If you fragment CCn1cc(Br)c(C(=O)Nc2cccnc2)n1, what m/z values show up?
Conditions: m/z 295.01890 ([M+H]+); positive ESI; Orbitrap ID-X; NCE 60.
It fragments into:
- above 30% of base peak: 121.03967 146.95536
- 5-30%: 68.03689 96.04442 172.93478 174.98663
- below 5%: 66.01001 95.06039 119.94441 200.96593
